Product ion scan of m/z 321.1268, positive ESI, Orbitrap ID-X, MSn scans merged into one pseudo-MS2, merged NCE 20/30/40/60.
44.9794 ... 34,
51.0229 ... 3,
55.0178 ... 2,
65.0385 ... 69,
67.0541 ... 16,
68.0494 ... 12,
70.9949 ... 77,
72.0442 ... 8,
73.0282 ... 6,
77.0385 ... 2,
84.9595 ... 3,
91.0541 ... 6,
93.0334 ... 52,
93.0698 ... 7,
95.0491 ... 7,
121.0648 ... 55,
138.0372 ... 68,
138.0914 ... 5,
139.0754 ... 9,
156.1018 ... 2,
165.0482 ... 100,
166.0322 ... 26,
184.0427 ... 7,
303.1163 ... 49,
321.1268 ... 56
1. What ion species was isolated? [M+H]+
2. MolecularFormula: C16H20N2O3S
3. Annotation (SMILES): O=C(Cc1csc(C2CC2)n1)NC1C2CCC(C2)C1C(=O)O
